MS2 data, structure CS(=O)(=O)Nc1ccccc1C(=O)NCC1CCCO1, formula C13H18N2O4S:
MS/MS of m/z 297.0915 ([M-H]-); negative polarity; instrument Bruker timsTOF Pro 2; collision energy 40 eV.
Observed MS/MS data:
76.970:4[CHO2S-] 91.043:7[C6H5N-] 92.051:62[C6H6N-] 117.047:100[C7H5N2-] 135.057:57[C7H7N2O-] 145.041:30[C8H5N2O-] 171.092:11[C11H11N2-] 183.093:11[C12H11N2-] 201.104:44[C12H13N2O-] 217.096:4[C12H13N2O2-] 219.114:96[C12H15N2O2-] 297.091:5[C13H17N2O4S-]
